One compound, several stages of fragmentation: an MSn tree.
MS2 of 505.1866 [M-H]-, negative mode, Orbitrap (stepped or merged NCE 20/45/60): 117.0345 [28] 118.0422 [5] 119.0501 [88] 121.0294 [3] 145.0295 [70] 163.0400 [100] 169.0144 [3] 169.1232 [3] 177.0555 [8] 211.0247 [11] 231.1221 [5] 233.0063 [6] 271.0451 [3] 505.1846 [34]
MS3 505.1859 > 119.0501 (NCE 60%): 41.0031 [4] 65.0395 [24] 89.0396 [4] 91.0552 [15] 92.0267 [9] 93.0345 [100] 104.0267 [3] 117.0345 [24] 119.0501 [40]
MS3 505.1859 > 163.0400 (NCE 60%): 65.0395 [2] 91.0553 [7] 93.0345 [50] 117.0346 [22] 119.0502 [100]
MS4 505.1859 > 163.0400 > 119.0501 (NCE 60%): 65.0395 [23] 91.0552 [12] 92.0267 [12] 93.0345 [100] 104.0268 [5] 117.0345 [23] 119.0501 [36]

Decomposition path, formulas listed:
C29H29O8- -(C21H22O7)-> C8H7O-
C29H29O8- -(C20H22O5)-> C9H7O3- -(CO2)-> C8H7O-
Formula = C29H30O8
Np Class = Shikimates and Phenylpropanoids > Lignans
Name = Lariciresinol p-coumarate
Smiles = COc1cc(CC2COC(c3ccc(O)c(OC)c3)C2COC(=O)C=Cc2ccc(O)cc2)ccc1O
Reported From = Larix gmelinii
